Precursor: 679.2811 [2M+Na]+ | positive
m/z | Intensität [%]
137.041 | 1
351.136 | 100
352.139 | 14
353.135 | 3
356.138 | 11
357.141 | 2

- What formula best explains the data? C15H24N2O4S
- Structure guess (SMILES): N(C)(CC)C(=O)C(NS(=O)(=O)c1ccc(OC)cc1)C(C)C
- Which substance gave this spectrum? (2S)-N-ethyl-2-(4-methoxybenzenesulfonamido)-N,3-dimethylbutanamide
- Which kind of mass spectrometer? Bruker timsTOF Pro 2
- CE: 40 eV
- CCS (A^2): 257.6
